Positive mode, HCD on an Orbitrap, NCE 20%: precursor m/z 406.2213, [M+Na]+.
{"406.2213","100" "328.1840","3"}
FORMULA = C21H29N5O2
SMILES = c1cccc(CC2CCN(C(=O)N3CC(OC)CC3c3nncn3C)CC2)c1
